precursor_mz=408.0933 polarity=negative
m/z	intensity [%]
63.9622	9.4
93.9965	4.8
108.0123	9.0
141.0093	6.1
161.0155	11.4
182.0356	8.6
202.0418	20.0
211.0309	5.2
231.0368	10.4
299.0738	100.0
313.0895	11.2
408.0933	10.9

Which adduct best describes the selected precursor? [M-H]-. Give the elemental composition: C17H17F2N5O3S. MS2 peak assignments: 313.0895 C16H11F2N4O-; 108.0123 C2H6NO2S-; 93.9965 CH4NO2S-; 63.9622 O2S-. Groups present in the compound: amide; sulfonamide; guanidine; benzene ring; pyridine; aryl fluoride. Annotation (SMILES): CN1C(N)=NC(C)(c2cc(NC(=O)c3ccc(F)cn3)ccc2F)CS1(=O)=O. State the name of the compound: Verubecestat. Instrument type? Orbitrap ID-X, MSn scans merged into one pseudo-MS2. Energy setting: merged NCE 20/30/40/60.
